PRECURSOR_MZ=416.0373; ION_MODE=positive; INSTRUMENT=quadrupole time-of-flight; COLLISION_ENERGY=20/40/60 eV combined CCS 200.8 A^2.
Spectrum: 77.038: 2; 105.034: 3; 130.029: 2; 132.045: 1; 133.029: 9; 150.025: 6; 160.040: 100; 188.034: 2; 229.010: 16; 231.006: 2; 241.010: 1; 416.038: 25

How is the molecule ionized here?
[M+H]+
From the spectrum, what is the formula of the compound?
C18H13N3O5S2
Lost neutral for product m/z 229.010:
C10H5NO3
Diagnostic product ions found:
105.034 = benzoyl; 77.038 = phenyl
Compound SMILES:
CS(=O)(=O)c1ccc2nc(NC(=O)CN3C(=O)c4ccccc4C3=O)sc2c1
